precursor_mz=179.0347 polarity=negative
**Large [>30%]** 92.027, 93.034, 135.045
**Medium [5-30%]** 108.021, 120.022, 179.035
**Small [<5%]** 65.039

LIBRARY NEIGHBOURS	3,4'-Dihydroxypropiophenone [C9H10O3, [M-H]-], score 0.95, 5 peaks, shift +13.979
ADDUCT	[M-H]-
NEUTRAL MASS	180.0423
FORMULA	C9H8O4
NEUTRAL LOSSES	CO2 (carbon dioxide) to 135.045
CLASS	Organic oxygen compounds > Organooxygen compounds > Carbonyl compounds
SMILES	c1cc(C(C)=O)cc(C(=O)O)c1O
NAME	5-Acetylsalicylic acid
INSTRUMENT	Orbitrap ID-X, MSn scans merged into one pseudo-MS2
COLLISION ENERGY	stepped or merged NCE 20/30/40/60
